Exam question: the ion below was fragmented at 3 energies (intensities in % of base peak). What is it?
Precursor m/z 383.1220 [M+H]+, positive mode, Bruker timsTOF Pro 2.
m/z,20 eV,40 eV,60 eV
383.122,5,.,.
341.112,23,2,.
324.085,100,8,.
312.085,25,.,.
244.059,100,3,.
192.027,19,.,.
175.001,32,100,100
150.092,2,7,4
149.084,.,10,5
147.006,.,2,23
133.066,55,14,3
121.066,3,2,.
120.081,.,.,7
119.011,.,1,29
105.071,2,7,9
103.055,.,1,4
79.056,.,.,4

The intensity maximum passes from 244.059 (C11H9F3NO2+) at low energy to 175.001 (C7H2F3O2+) at high energy.
fragments	341.112 C16H16F3N2O3+; 324.085 C16H13F3NO3+; 312.085 C15H13F3NO3+; 244.059 C11H9F3NO2+; 192.027 C7H5F3NO2+; 175.001 C7H2F3O2+; 147.006 C6H2F3O+; 119.011 C5H2F3+
formula	C18H17F3N2O4
smiles	c1(F)c(C(=O)N2CCCC2c2ccc(CNC(C)=O)o2)cc(F)c(F)c1O
